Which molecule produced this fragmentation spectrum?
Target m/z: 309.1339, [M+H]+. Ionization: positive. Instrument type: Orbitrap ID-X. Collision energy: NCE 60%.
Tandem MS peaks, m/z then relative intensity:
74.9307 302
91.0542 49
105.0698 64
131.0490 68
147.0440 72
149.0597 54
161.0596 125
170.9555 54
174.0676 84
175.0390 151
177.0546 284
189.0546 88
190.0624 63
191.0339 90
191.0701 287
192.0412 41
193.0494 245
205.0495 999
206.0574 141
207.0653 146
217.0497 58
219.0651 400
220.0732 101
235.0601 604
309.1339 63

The [M+H]+ assignment implies a neutral mass of 309.1339 - 1.0073 = 308.1266 Da.
Candidate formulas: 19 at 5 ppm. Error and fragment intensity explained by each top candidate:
C16H20O6 +2.1 ppm, 90%
C10H13FN10O +2.7 ppm, 17%
C14H22F2O3S +2.8 ppm, 71%
C11H21ClN4O4 +4.8 ppm, 18%
Looks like C16H20O6 is the answer: fragments fit, +2.1 ppm, RDBE 7.
Diagnostic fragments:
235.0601 C12H11O5+, loss of C4H10O
219.0651 C12H11O4+, loss of C4H10O2
205.0495 C11H9O4+, loss of C5H12O2
193.0494 C10H9O4+, loss of C6H12O2
191.0701 C11H11O3+, loss of C5H10O3
177.0546 C10H9O3+, loss of C6H12O3
175.0390 C10H7O3+, loss of C6H14O3
Substructures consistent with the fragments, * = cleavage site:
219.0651 *Cc1c(OC)cc2oc(=O)ccc2c1OC
205.0495 *c1c(OC)cc2oc(=O)ccc2c1OC
Biosynthetic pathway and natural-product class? Shikimates and Phenylpropanoids / Coumarins
Output: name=Ent-toddalolactone; formula=C16H20O6; smiles=COc1cc2oc(=O)ccc2c(OC)c1CC(O)C(C)(C)O
